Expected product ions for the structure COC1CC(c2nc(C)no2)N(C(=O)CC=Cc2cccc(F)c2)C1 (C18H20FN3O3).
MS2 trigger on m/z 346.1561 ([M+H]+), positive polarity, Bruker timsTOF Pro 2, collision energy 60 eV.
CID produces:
m/z 68.0500 100 <C4H6N+>; 83.0292 5; 84.0807 5 <C5H10N+>; 89.0388 3; 94.0301 3; 100.0766 33 <C5H10NO+>; 109.0457 47 <C7H6F+>; 112.0758 3 <C6H10NO+>; 115.0550 85; 133.0458 44 <C9H6F+>; 135.0614 70 <C9H8F+>; 145.0461 5 <C10H6F+>.
